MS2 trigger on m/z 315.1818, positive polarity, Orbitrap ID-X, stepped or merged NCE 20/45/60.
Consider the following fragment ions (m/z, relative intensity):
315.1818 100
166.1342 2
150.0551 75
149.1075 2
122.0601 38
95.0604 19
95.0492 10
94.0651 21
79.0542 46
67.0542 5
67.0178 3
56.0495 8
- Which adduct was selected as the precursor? [M+H]+
- Molecule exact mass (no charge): 314.1743
- Can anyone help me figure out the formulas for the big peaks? 150.0551 C8H8NO2+; 122.0601 C7H8NO+; 95.0604 C5H7N2+; 95.0492 C6H7O+; 94.0651 C6H8N+; 67.0542 C5H7+; 67.0178 C4H3O+; 56.0495 C3H6N+
- Assign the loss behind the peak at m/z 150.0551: C9H15N3
- State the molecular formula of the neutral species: C17H22N4O2
- Which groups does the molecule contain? amide, pyridine, pyrrolidine, pyrazole
- Deduced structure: CCc1cc(C(=O)N2CCC(Cc3cnn(C)c3)C2)cc(=O)[nH]1
